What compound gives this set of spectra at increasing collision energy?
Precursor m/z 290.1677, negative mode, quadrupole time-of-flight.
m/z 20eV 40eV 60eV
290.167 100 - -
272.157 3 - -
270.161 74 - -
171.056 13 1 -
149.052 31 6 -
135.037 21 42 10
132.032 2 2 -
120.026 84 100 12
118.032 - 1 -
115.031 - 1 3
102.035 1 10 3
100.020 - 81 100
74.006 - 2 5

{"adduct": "[M-H]-", "fragments": "270.161 C16H20N3O-, 171.056 C10H7N2O-, 149.052 C8H6FN2-, 135.037 C7H4FN2-, 120.026 C7H3FN-, 102.035 C7H4N-", "formula": "C16H22FN3O", "smiles": "c1(F)cc(C#N)ccc1NCC(O)CN1CCC(C)CC1"}
